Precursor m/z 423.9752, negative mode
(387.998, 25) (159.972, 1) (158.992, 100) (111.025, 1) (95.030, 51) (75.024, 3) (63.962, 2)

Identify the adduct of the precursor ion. [M+Cl]-
Composition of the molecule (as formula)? C16H14Cl2FNO3S
Note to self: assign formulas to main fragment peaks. 387.998 C16H13Cl2FNO3S-; 158.992 C6H4FO2S-; 95.030 C6H4F-
NEUTRAL_LOSSES: ClH (hydrogen chloride) to 387.998
Any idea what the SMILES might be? O=C(CCCS(=O)(=O)c1ccc(F)cc1)Nc1cccc(Cl)c1Cl
Instrument: Orbitrap ID-X, MSn scans merged into one pseudo-MS2
Energy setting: stepped or merged NCE 15/20/40/60
